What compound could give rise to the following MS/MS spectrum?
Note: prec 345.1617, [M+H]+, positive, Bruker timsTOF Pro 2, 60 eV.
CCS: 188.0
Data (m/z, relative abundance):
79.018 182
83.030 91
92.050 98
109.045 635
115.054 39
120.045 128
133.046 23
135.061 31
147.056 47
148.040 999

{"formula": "C19H21FN2O3", "smiles": "CCOC(=O)c1[nH]c(C)c(C(=O)N2CC(c3cccc(F)c3)C2)c1C"}
